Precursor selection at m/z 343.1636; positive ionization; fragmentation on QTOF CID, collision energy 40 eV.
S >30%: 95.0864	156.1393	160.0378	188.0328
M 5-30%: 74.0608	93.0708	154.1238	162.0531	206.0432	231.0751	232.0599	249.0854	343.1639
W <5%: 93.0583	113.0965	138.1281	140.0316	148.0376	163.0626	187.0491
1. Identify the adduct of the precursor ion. [M+H]+
2. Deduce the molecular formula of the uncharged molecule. C17H21F3N2O2
3. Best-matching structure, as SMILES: O=C(Cc1cnccc1C(F)(F)F)N1CCOC2(CCCCC2)C1
